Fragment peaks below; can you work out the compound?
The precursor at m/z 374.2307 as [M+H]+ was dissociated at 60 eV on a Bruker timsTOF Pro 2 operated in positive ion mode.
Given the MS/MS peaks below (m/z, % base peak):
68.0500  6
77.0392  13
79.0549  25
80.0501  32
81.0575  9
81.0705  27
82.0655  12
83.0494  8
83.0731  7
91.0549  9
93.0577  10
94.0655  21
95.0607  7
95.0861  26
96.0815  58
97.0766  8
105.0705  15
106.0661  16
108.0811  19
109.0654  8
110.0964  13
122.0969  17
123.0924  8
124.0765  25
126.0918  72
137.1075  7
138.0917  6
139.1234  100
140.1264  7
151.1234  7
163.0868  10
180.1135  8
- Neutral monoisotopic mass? 373.2226
- The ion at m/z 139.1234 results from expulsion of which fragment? C10H13N5O2
- Based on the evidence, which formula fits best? C18H27N7O2
- How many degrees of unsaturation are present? 9
- Moieties: amide, piperidine
- Structure, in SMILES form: O=C(Cn1cnnn1)N1CCCC(Cc2nc(C3CCCCCC3)no2)C1
- What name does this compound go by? 1-{3-[(3-cycloheptyl-1,2,4-oxadiazol-5-yl)methyl]piperidin-1-yl}-2-(1H-1,2,3,4-tetrazol-1-yl)ethan-1-one
